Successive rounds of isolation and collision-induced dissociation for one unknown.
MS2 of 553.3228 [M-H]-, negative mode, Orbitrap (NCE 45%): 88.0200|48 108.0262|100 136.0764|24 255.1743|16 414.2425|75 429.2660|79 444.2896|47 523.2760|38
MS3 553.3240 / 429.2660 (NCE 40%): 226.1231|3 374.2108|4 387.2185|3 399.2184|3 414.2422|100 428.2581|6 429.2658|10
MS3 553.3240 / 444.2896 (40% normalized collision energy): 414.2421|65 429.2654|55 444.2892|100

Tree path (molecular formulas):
C33H43F2N2O3-, minus C4H8F2NO gives C29H35NO2-
C33H43F2N2O3-, minus C3H5F2NO gives C30H38NO2-
1. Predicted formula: C33H44F2N2O3
2. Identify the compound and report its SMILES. CC1(C)CCC2(NC(=O)C(C)(F)F)CCC3(C)C(C(=O)C=C4C5(C)C=C(C#N)C(=O)C(C)(C)C5CCC43C)C2C1
3. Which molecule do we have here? Omaveloxolone
